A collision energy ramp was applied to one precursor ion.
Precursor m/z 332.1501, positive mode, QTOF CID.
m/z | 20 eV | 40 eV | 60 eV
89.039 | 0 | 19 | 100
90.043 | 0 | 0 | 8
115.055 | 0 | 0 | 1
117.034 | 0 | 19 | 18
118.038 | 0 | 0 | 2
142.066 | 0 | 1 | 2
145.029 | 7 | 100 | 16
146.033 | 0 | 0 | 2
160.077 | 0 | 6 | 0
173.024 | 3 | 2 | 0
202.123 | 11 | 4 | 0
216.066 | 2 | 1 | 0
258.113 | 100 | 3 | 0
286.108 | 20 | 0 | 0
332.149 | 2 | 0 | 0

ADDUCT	[M+H]+
FRAGMENTS	286.108 C16H16NO4+, 258.113 C15H16NO3+, 202.123 C13H16NO+, 145.029 C9H5O2+, 117.034 C8H5O+
FORMULA	C18H21NO5
SMILES	CCCN(C(=O)c1cc2ccccc2c(=O)o1)C(C)C(=O)OCC
NAME	ethyl 2-[1-(1-oxo-1H-isochromen-3-yl)-N-propylformamido]propanoate
